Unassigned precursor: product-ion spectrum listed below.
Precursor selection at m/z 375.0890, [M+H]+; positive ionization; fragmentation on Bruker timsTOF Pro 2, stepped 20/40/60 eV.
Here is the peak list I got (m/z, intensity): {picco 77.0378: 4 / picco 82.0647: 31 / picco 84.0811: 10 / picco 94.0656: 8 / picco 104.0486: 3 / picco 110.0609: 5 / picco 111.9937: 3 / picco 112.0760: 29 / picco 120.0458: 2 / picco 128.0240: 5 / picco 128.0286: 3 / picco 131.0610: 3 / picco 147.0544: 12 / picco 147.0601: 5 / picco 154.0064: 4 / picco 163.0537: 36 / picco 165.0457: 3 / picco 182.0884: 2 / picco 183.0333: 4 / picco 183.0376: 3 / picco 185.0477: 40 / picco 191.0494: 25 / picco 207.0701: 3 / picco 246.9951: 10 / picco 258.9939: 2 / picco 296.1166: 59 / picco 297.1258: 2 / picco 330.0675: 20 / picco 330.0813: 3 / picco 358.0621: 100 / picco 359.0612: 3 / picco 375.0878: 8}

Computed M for [M+H]+: 375.0890 - 1.0073 = 374.0817
160 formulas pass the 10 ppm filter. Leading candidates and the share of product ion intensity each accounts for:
C11H13F2N8O3P +0.3 ppm, 99%
C13H16F5N2O3P -0.4 ppm, 99%
C14H19ClN4O4S +0.5 ppm, 99%
C13H19N4O5PS +0.9 ppm, 99%
Fragment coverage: C14H19ClN4O4S equals C11H13F2N8O3P. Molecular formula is C14H19ClN4O4S (+0.5 ppm, RDBE 7).
Here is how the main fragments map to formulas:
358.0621 C14H17ClN3O4S+, loss of ammonia (H3N)
330.0675 C13H17ClN3O3S+, loss of formamide (or NH3 + CO) (CH3NO)
296.1166 C14H19ClN3O2+, loss of HNO2S
185.0477 C8H10ClN2O+, loss of C6H10N2O3S
163.0537 C5H11N2O2S+, loss of C9H9ClN2O2
147.0544 C8H7N2O+, loss of C6H13ClN2O3S
112.0760 C6H10NO+, loss of C8H10ClN3O3S
84.0811 C5H10N+, loss of C9H10ClN3O4S; tetrahydropyridinium (piperidine type)
82.0647 C5H8N+, loss of C9H12ClN3O4S
Substructure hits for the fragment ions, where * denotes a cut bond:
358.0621 *S(=O)(=O)N1CCC(C(=O)Nc2ccc(Cl)c(C(=O)NC)c2)CC1
296.1166 *N1CCC(C(=O)Nc2ccc(Cl)c(C(=O)NC)c2)CC1
185.0477 *Nc1ccc(Cl)c(C(=O)NC)c1
163.0537 *C1CCN(S(N)(=O)=O)CC1
Structure: CNC(=O)c1cc(NC(=O)C2CCN(S(N)(=O)=O)CC2)ccc1Cl (C14H19ClN4O4S).
